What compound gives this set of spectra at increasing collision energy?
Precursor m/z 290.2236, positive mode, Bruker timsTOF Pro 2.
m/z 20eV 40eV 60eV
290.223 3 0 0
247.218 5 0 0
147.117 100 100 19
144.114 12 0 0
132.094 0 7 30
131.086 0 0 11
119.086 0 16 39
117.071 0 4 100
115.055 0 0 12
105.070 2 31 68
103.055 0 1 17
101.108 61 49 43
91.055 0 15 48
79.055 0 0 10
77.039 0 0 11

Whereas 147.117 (C11H15+) is the most intense fragment under gentle conditions, 117.071 (C9H9+) prevails under harsh ones.
Adduct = [M+H]+
Fragments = 147.117 C11H15+; 144.114 C6H14N3O+; 132.094 C10H12+; 131.086 C10H11+; 119.086 C9H11+; 117.071 C9H9+; 115.055 C9H7+; 105.070 C8H9+
Formula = C17H27N3O
Smiles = CC(C)c1ccc(C(C)N2CCCN(C(N)=O)CC2)cc1
Name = 4-{1-[4-(propan-2-yl)phenyl]ethyl}-1,4-diazepane-1-carboxamide
